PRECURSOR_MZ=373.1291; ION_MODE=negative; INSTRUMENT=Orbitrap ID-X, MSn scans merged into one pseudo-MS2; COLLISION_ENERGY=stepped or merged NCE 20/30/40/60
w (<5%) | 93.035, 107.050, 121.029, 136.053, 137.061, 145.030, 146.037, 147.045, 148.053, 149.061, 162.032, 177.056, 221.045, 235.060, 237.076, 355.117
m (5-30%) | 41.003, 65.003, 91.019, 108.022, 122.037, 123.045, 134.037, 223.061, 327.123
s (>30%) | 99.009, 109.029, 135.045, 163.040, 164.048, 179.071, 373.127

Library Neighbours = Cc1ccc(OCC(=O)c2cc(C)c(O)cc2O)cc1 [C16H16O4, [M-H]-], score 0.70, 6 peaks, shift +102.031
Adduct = [M-H]-
Candidate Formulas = C20H22O7 (-0.5 ppm), C15H19N8O2P (-1.3 ppm), C11H19ClF4N8 (+1.7 ppm); 55 CHNOPSFCl formulas within 5 ppm
Formula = C20H22O7
Class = Tetrahydrofuran lignans
Np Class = Shikimates and Phenylpropanoids; Lignans
Smiles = COc1cc(CC2COC(=O)C2(O)Cc2ccc(O)c(OC)c2)ccc1O
Reported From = Wikstroemia indica, Trachelospermum axillare, Bupleurum salicifolium, Trachelospermum asiaticum, among others
